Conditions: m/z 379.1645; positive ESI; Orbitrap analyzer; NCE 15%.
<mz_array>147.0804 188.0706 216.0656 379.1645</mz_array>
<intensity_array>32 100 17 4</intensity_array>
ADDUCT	[M+H]+
FORMULA	C22H22N2O4
FRAGMENTS	216.0656 C12H10NO3+; 188.0706 C11H10NO2+; 147.0804 C10H11O+
GROUPS	amide, imide, benzene ring
SMILES	CC(C)(C(=O)NCc1cccc2c1CCOC2)N1C(=O)c2ccccc2C1=O
